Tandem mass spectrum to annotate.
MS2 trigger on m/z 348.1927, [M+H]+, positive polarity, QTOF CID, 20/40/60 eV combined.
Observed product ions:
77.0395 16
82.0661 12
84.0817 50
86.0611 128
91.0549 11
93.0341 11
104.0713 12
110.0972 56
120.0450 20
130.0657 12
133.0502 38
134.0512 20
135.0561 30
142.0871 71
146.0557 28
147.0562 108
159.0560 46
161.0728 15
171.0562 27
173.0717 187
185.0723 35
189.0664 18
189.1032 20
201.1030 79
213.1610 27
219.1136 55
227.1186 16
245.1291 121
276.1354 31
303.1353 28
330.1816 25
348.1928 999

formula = C18H25N3O4
smiles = CN(C)C(=O)COCC1CN(c2nc3ccccc3o2)CC(C)(C)O1
name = 2-{[4-(1,3-benzoxazol-2-yl)-6,6-dimethylmorpholin-2-yl]methoxy}-N,N-dimethylacetamide
